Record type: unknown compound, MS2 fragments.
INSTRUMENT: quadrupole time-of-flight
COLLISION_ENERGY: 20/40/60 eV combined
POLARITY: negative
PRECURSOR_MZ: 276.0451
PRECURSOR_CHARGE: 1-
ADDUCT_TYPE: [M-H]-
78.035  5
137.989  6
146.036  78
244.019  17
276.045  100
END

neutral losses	CH4O (methanol) to 244.019
formula	C12H11N3O3S
smiles	COC(=O)Cc1csc(NC(=O)c2ccncc2)n1
name	methyl 2-[2-(pyridine-4-amido)-1,3-thiazol-4-yl]acetate
